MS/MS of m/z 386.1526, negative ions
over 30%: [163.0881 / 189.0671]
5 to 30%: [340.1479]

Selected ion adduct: [M+HCOO]-. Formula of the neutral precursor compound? C19H20FN3O2. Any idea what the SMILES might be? C(NC(=O)NC1CC1c1cccc(F)c1)C(=O)NCc1ccccc1. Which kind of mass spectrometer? Bruker timsTOF Pro 2. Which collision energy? 20 eV. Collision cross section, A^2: 193.3.
